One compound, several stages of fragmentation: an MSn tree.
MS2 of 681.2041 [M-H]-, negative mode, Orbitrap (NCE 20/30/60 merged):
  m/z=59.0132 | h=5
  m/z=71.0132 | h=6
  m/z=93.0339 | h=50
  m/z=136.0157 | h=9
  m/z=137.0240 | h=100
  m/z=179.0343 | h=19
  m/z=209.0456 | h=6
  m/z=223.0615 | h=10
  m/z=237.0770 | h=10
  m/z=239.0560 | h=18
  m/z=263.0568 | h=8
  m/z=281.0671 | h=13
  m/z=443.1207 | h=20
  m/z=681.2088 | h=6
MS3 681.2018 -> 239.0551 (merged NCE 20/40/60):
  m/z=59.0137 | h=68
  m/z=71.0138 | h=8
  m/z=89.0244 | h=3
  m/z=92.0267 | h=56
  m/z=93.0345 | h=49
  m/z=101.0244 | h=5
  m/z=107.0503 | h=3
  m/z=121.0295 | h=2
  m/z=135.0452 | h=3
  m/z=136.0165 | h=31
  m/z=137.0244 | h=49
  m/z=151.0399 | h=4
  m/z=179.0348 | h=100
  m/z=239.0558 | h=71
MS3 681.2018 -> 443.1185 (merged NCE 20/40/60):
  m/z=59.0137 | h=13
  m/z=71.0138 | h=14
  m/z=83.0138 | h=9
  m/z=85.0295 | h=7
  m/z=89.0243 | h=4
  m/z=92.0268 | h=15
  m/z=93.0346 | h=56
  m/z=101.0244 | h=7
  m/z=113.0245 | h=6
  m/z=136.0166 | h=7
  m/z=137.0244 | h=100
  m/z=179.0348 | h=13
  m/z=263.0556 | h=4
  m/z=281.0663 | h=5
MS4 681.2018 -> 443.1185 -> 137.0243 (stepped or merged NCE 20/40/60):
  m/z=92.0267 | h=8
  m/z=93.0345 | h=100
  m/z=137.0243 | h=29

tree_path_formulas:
C31H37O17- -(C20H26O11)-> C11H11O6-
C31H37O17- -(C12H14O5)-> C19H23O12- -(C12H18O9)-> C7H5O3-
1. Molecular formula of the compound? C31H38O17
2. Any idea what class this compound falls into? Cinnamic acids and derivatives / Hydroxycinnamic acids and derivatives
3. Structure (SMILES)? COc1cc(C=CC(=O)OC2C(O)C(CO)OC2(CO)OC2OC(COC(=O)c3ccc(O)cc3)C(O)C(O)C2O)cc(OC)c1OC
4. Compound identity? Tenuifoliside A
5. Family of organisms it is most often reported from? Polygalaceae
